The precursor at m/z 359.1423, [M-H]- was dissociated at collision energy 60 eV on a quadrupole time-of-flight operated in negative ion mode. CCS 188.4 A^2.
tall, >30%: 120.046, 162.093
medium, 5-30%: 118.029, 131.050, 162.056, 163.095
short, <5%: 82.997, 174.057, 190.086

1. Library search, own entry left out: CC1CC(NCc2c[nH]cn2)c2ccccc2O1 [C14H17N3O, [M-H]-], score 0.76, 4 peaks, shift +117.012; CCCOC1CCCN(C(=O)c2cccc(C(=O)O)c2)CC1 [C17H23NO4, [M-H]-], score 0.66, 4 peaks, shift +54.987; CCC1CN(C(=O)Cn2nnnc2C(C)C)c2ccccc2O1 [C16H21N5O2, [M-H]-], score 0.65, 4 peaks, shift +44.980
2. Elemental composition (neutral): C19H24N2O3S
3. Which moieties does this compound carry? amide; methoxy; benzene ring; thiophene
4. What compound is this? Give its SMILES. c1cscc1C(=O)NCCC(=O)NC(c1ccc(OC)cc1)C(C)C
